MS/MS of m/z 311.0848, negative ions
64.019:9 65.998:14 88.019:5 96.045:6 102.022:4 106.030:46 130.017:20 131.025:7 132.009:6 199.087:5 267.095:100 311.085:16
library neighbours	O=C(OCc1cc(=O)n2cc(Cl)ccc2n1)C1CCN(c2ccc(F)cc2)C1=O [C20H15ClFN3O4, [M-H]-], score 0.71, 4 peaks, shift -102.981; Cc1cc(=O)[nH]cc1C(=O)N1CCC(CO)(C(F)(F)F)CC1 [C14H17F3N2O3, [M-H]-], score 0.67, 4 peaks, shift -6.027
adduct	[M-H]-
candidate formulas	C11H19Cl2FN4O (+0.3 ppm), C14H14F2N2O4 (-0.3 ppm), C17H13FN2O3 (+3.4 ppm); 30 CHNOPSFCl formulas within 5 ppm
formula	C14H14F2N2O4
smiles	C=CCC(C)(NC(=O)c1cc2occ(C(=O)O)c2[nH]1)C(F)F
name	5-[(1,1-difluoro-2-methylpent-4-en-2-yl)carbamoyl]-4H-furo[3,2-b]pyrrole-3-carboxylic acid
instrument	Orbitrap ID-X, MSn scans merged into one pseudo-MS2
collision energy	NCE 20/30/40/60 merged
